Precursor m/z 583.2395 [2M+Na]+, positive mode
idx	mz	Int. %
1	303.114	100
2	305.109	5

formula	C14H20N2O2S
fragments	303.114 C14H20N2NaO2S+
instrument	Bruker timsTOF Pro 2
collision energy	60 eV
ccs	246.4
